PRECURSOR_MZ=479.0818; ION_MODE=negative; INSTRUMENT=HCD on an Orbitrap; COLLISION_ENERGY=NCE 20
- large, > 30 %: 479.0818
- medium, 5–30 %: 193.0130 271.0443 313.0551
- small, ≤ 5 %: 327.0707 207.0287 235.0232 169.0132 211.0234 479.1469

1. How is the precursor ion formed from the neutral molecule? [M-H]-
2. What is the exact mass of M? 480.0904
3. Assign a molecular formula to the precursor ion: C21H19O13-
4. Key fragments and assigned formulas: 313.0551 C13H13O9-, 271.0443 C11H11O8-, 193.0130 C9H5O5-
5. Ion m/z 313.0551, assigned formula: C13H13O9-
6. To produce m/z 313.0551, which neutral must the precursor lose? C8H6O4
7. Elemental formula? C21H20O13
8. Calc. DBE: 12
9. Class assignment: Benzene and substituted derivatives
10. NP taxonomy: Shikimates and Phenylpropanoids > Coumarins > Isocoumarins
11. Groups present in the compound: ester; lactone; phenol; alcohol; methoxy; benzene ring
12. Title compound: 11-o-Galloylbergenin
13. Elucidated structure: COc1c(O)cc2c(c1O)C1OC(COC(=O)c3cc(O)c(O)c(O)c3)C(O)C(O)C1OC2=O
